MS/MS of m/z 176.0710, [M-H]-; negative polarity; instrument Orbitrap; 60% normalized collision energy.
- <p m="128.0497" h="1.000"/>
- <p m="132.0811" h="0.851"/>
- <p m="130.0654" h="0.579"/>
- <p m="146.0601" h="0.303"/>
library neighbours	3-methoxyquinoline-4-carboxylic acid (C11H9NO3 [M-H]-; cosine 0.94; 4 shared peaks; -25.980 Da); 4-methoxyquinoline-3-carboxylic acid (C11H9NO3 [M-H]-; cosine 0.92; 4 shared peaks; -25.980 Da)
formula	C10H11NO2
precursor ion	C10H10NO2-
neutral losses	CO2 (carbon dioxide) to 132.0811; CH2O2 (formic acid (or H2O + CO)) to 130.0654
smiles	O=C(O)c1ccnc2c1CCCC2
